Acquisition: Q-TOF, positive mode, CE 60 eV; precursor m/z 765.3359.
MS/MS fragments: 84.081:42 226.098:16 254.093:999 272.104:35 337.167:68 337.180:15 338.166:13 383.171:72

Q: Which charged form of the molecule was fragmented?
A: [2M+H]+
Q: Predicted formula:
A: C20H22N4O4
Q: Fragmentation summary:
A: 383.171 C20H23N4O4+, 337.167 C19H21N4O2+, 254.093 C14H12N3O2+, 84.081 C5H10N+
Q: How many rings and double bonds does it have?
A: 12
Q: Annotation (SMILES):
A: Cc1ncc(C(=O)Nc2cccc(C(=O)N3CCCCC3C(=O)O)c2)c(C)n1
